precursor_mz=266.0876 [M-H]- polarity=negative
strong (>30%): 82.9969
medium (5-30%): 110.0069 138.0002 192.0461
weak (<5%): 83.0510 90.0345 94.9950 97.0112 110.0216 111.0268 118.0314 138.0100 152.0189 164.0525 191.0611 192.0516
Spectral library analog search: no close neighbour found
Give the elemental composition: C13H17NO3S
Translate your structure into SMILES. O=C(O)CCC1CCCN(C(=O)c2ccsc2)C1
Which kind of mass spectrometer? Bruker timsTOF Pro 2
Which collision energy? 60 eV
Collision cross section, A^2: 163.4
